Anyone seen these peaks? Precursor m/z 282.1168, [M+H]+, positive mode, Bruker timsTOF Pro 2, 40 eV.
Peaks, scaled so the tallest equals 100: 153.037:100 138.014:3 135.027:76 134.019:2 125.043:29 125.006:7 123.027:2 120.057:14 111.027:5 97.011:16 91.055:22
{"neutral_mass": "281.1086", "precursor_ion": "C14H20NO3S+", "fragments": "153.037 C8H9OS+, 135.027 C8H7S+, 125.043 C7H9S+", "formula": "C14H19NO3S", "groups": "carboxylic acid; amide; piperidine; thiophene", "smiles": "CC(C)c1ccsc1C(=O)N1CCCC(C(=O)O)C1"}
